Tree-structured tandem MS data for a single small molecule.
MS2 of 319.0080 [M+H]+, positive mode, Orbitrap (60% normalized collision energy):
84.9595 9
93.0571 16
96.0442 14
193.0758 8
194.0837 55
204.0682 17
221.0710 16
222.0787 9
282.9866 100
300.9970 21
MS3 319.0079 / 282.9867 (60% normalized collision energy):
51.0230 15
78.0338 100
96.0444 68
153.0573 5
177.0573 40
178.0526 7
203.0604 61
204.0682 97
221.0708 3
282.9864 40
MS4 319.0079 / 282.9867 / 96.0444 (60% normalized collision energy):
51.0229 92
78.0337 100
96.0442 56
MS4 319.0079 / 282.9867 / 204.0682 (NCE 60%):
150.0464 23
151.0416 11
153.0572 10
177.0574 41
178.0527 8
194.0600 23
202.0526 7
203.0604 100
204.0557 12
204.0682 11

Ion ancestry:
C14H12BrN2O2+, minus H4O2 gives C14H8BrN2+, minus Br gives C14H8N2+
Identify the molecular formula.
C14H11BrN2O2
Based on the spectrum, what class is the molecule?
Indoles and derivatives / Indolines
Can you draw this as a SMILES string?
O=C1Nc2ccc(Br)cc2C1(O)Cc1ccccn1
